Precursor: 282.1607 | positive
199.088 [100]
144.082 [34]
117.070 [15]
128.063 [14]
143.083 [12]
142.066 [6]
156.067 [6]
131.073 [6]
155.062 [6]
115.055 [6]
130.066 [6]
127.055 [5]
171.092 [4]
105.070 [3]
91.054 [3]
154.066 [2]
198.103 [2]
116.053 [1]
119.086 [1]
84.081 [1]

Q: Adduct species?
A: [M+H]+
Q: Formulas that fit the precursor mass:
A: C14H20FN3O2 (-1.9 ppm), C17H19N3O (+2.2 ppm), C12H19F4N3 (+6.8 ppm), C13H25ClFNO2 (-8.4 ppm), C14H23N3OS (-9.8 ppm); 15 CHNOPSFCl formulas within 10 ppm
Q: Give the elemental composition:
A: C17H19N3O
Q: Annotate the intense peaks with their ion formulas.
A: 199.088 C12H11N2O+, 155.062 C10H7N2+, 142.066 C10H8N+
Q: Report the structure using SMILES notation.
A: Cc1ccc(-c2cc(C(=O)N3CC4(CC4)C3)n[nH]2)c(C)c1
Q: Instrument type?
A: Bruker timsTOF Pro 2
Q: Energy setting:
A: 40 eV
Q: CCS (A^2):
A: 172.4
